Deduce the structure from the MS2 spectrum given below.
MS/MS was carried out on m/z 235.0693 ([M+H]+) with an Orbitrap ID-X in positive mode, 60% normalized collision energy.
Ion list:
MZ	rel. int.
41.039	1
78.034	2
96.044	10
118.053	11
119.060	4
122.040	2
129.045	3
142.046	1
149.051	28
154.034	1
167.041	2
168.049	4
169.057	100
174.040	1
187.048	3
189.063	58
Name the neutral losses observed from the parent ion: CH2O2 (formic acid (or H2O + CO)) to 189.063
Assigned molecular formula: C9H9F3N2O2
Output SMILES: c1c(C(F)(F)F)nc2n1CCCC2C(=O)O
